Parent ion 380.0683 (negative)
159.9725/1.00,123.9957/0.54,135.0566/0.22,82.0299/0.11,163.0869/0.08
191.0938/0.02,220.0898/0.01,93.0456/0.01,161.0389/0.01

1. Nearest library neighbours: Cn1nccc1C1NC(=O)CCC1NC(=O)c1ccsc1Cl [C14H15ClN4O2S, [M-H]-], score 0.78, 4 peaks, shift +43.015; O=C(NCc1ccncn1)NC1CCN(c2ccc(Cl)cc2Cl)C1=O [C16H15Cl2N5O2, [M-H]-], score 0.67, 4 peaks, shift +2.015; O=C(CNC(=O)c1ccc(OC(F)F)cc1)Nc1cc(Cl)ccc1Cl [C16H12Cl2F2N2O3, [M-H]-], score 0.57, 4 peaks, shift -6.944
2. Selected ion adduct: [M-H]-
3. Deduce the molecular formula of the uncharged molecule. C16H17Cl2N5O2
4. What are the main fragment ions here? 159.9725 C6H4Cl2N-, 135.0566 C7H7N2O-, 123.9957 C6H3ClN-
5. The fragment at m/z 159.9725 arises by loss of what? C10H12N4O2
6. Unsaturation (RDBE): 10
7. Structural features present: amide, benzene ring, piperidine, aryl chloride
8. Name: N-(2,4-dichlorophenyl)-1-(5-methyl-2H-1,2,3-triazole-4-carbonyl)piperidine-2-carboxamide
9. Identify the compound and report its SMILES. Cc1n[nH]nc1C(=O)N1CCCCC1C(=O)Nc1ccc(Cl)cc1Cl
10. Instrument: Bruker timsTOF Pro 2
11. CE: 60 eV
12. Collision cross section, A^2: 187.0
